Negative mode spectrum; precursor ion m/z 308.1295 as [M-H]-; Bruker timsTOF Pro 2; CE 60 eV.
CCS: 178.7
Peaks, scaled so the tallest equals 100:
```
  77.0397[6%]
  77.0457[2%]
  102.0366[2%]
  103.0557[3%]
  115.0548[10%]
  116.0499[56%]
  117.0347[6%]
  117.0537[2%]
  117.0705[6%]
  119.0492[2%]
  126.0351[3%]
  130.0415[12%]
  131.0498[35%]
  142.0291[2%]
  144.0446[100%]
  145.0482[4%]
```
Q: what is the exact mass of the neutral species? 309.1365. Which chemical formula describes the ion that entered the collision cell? C19H18NO3-. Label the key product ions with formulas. 144.0446 C9H6NO-, 131.0498 C9H7O-, 130.0415 C9H6O-, 117.0705 C9H9-, 117.0347 C8H5O-, 116.0499 C8H6N-, 115.0548 C9H7-, 77.0397 C6H5-. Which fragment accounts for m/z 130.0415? C9H6O-. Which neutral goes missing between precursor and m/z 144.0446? C10H12O2. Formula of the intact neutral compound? C19H19NO3. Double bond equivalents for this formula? 11. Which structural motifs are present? carboxylic acid; amide; benzene ring. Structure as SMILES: O=C(O)CCC(NC(=O)C1Cc2ccccc21)c1ccccc1.
